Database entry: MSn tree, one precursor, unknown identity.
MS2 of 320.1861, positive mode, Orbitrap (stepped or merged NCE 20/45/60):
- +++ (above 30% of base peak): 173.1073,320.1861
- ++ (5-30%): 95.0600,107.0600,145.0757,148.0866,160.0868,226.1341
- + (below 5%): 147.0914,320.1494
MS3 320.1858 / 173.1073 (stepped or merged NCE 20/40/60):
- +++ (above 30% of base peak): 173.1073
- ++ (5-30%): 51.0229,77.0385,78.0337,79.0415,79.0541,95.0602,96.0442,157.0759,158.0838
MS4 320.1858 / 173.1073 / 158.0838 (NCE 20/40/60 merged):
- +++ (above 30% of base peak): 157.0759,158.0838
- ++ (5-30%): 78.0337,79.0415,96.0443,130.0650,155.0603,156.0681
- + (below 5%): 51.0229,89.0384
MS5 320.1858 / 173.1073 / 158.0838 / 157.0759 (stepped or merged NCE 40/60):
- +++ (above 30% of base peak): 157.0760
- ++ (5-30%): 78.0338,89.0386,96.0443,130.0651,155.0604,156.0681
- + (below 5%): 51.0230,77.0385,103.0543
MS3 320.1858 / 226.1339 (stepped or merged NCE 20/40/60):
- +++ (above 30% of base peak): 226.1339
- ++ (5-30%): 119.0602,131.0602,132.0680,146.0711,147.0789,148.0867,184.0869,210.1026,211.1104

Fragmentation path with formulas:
C19H22N5+, minus C8H9N3 gives C11H13N2+, minus CH3 gives C10H10N2+, minus H gives C10H9N2+
C19H22N5+, minus C5H6N2 gives C14H16N3+
{"adduct": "[M+H]+", "formula": "C19H21N5", "smiles": "Cn1c(N2CCC3CN(c4ccccn4)CC32)nc2ccccc21"}
